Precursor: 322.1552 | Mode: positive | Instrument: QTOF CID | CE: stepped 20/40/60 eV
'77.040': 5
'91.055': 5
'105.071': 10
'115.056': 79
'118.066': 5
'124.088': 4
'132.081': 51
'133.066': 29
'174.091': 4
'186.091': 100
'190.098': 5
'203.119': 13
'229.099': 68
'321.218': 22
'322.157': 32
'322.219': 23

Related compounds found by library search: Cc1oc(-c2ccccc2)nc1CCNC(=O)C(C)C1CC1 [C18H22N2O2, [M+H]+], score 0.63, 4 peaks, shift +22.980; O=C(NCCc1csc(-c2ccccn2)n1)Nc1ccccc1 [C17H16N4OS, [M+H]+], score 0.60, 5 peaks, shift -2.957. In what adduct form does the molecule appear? [M+H-H2O]+. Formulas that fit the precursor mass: C19H21N3O3 (+0.6 ppm), C18H26ClNO3 (-4.8 ppm), C13H23F2N3O5 (-6.2 ppm), C14H27FNO5P (-7.7 ppm); 45 CHNOPSFCl formulas within 10 ppm. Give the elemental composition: C19H21N3O3. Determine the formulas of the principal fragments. 229.099 C13H13N2O2+, 203.119 C12H15N2O+, 186.091 C12H12NO+, 133.066 C9H9O+, 132.081 C9H10N+, 118.066 C8H8N+, 115.056 C9H7+, 105.071 C8H9+. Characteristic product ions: 91.055 = benzyl/tropylium; 77.040 = phenyl. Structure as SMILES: O=C(CCNC(=O)NC1c2ccccc2CC1O)Nc1ccccc1. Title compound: 3-({[(1R,2S)-2-hydroxy-2,3-dihydro-1H-inden-1-yl]carbamoyl}amino)-N-phenylpropanamide.
